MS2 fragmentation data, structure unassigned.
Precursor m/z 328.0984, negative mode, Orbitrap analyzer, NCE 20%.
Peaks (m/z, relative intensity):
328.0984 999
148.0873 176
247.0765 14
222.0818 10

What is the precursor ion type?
[M-H]-
PRECURSOR_FORMULA:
C14H14N7OS-
Composition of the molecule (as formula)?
C14H15N7OS
Hydrogen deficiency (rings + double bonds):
11
Assigned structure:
Cc1cc(-c2nn3c(-c4cc(CC(C)C)[nH]n4)nnc3s2)no1
